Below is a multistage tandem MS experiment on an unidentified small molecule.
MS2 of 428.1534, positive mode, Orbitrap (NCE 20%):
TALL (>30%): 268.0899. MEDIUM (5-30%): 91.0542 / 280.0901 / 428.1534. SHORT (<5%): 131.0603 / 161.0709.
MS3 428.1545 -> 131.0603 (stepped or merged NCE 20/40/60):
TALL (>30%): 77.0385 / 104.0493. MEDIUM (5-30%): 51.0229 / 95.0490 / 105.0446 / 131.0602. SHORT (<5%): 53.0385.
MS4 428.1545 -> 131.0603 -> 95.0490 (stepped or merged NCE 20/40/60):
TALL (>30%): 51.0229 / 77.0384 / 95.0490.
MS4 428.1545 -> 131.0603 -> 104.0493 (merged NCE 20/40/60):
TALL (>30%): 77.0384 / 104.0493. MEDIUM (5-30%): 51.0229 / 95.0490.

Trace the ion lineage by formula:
C24H22N5OS+ -(C16H15N3OS)-> C8H7N2+ -(CHN)-> C7H6N+
Precursor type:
[M+H]+
Give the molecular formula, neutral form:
C24H21N5OS
Any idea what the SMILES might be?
Cc1[nH]c(=O)c(C#N)c(C)c1CSc1nnc(-c2ccccc2)n1Cc1ccccc1
